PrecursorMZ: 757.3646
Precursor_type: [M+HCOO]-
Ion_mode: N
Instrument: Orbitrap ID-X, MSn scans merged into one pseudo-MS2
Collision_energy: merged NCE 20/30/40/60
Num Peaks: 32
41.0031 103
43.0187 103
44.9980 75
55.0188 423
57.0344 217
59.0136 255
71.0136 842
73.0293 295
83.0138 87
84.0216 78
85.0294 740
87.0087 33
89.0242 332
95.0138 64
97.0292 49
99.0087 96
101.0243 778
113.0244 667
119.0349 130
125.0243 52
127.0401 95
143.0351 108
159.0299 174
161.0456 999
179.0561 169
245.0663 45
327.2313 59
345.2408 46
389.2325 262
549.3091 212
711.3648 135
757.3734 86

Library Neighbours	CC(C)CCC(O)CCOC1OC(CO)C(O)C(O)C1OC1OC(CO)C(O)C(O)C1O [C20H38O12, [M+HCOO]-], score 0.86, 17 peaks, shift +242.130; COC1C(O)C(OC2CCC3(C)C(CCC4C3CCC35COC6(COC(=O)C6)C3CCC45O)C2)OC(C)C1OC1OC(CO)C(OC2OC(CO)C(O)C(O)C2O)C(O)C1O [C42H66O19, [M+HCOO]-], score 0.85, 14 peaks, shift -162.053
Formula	C36H56O14
Precursor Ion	C37H57O16-
Smiles	COC1C(O)C(C)OC(OC2C(CO)OC(OC3CC(O)C4(C)C(CCC5C4CCC4(C)C(C6=CC(=O)OC6)CCC54O)C3)C(O)C2O)C1O
